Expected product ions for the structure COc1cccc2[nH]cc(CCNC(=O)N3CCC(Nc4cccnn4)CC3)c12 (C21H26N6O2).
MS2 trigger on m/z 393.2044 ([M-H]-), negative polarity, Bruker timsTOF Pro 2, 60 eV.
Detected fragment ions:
> 30 %: m/z 177.1144 [C9H13N4-] 94.0403 [C4H4N3-]
5–30 %: m/z 157.0532 [C8H5N4-] 145.0532 120.0550 [C6H6N3-] 175.1006 [C9H11N4-] 118.0409 [C6H4N3-]
